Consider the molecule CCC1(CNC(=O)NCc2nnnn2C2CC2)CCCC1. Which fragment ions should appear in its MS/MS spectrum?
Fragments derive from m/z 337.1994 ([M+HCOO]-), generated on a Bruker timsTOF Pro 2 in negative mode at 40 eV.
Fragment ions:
high | 81.0451	98.0468	181.1341
mid | 248.1756	251.1631	291.1932
Ion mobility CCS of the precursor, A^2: 180.7
